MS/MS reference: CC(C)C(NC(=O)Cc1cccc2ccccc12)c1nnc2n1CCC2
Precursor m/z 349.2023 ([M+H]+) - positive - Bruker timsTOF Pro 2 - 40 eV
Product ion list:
+++ 30-100%: 110.072 [C5H8N3+], 164.119 [C9H14N3+]. ++ 5-30%: 72.082 [C4H10N+], 141.070 [C11H9+], 181.145 [C9H17N4+]. + 0-5%: 136.088 [C7H10N3+].
